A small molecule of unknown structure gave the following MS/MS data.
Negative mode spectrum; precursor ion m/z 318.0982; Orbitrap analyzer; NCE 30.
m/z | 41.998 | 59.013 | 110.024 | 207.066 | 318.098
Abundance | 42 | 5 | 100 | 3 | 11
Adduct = [M-H]-
Formula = C16H17NO6
Smiles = COc1ccc(C(CC(=O)O)NC(=O)c2ccco2)cc1OC
